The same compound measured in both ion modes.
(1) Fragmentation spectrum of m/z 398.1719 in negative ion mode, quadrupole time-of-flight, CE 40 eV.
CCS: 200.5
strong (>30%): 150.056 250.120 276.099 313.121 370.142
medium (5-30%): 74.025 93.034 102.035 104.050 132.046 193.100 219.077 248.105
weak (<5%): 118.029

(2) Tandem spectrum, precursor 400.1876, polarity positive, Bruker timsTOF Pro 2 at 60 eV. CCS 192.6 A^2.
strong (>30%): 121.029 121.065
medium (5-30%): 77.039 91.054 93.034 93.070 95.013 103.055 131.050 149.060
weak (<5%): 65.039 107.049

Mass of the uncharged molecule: 399.1792 from 398.1719 as [M-H]-, 399.1803 from 400.1876 as [M+H]+.
- What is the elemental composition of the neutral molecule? C21H25N3O5
- Which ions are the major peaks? from the [M-H]- precursor, 370.142 C19H20N3O5-, 313.121 C17H17N2O4-, 276.099 C13H14N3O4-, 250.120 C12H16N3O3-, 150.056 C8H8NO2-
- Best-matching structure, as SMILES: CCOc1ccccc1C(=O)NCC(=O)NC1CCN(C(=O)c2ccco2)CC1
